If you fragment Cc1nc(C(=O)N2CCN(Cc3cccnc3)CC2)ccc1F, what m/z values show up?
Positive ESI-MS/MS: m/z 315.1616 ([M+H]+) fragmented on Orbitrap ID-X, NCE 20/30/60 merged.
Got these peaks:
       m/e   Relative annotation
--------------------------------
   84.0679          8    C4H8N2+
   92.0491         39     C6H6N+
   94.0649        100     C6H8N+
  128.0503         28
  181.0772         16 C9H10FN2O+
  222.1039         32 C11H13FN3O+
  272.1197         10 C15H15FN3O+
  315.1622         22 C17H20FN4O+
